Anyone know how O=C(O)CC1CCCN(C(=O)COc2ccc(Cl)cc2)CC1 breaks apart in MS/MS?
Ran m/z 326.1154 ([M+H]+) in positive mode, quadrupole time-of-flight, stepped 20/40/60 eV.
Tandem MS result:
(77.0392 | 6)(C6H5+) (82.0654 | 5)(C5H8N+) (96.0814 | 15)(C6H10N+) (98.0968 | 11)(C6H12N+) (110.9998 | 13)(C6H4Cl+) (140.1079 | 34)(C8H14NO+) (141.0107 | 10)(C7H6ClO+) (142.0870 | 17)(C7H12NO2+) (152.1086 | 5)(C9H14NO+) (154.1239 | 7)(C9H16NO+) (156.1029 | 9)(C8H14NO2+) (158.1187 | 5)(C8H16NO2+) (184.0979 | 5)(C9H14NO3+) (280.1102 | 86)(C15H19ClNO2+) (308.1070 | 8)(C16H19ClNO3+) (326.1153 | 100)(C16H21ClNO4+)
Ion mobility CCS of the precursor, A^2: 178.1
